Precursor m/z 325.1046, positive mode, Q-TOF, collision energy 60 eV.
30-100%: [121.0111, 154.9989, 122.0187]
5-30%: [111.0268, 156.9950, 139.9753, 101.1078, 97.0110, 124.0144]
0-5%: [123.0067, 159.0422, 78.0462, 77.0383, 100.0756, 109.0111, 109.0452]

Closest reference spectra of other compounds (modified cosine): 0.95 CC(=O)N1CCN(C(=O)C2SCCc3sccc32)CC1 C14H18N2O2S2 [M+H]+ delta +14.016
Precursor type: [M+H]+
Formulas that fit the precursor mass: C14H20Cl2F2N2 (+0.5 ppm), C15H20N2O2S2 (+2.2 ppm), C17H21ClO2S (+6.9 ppm), C8H20F3N4O2PS (-7.2 ppm); 71 CHNOPSFCl formulas within 10 ppm
Which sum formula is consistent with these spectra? C15H20N2O2S2
Best-matching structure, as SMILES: CC(=O)N1CCCN(C(=O)C2SCCc3sccc32)CC1
Molecule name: 1-(4-{4H,6H,7H-thieno[3,2-c]thiopyran-4-carbonyl}-1,4-diazepan-1-yl)ethan-1-one
